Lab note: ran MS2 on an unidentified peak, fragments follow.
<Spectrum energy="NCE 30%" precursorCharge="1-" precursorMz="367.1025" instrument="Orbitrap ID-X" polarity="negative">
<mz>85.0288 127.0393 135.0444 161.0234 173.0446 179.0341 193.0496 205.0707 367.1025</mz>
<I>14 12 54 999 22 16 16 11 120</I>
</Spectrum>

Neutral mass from [M-H]-: 367.1025 + 1.0073 = 368.1098 Da.
67 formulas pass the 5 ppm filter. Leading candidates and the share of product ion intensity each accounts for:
C15H22F2O6S -2.0 ppm, 100%
C11H13FN10O4 -2.0 ppm, 100%
C17H20O9 -2.6 ppm, 100%
C13H16F4N4O4 -2.7 ppm, 100%
Equal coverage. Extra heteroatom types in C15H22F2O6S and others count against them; C17H20O9 stands (-2.6 ppm, RDBE 8).
With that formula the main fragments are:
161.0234 C9H5O3-, loss of C8H14O6
135.0444 C8H7O2-, loss of C9H12O7
Suggested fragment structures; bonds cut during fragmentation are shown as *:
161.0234 *C(=O)C=Cc1ccc(O)c(O)c1
135.0444 *C=Cc1ccc(O)c(O)c1
Solution: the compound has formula C17H20O9 and SMILES OC1C(O)CC(O)(C(=O)OC)CC1OC(=O)C=Cc1ccc(O)c(O)c1.
What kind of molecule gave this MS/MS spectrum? Organic oxygen compounds > Organooxygen compounds > Alcohols and polyols
Natural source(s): Sinoadina racemosa, Chimarrhis turbinata and 16 more
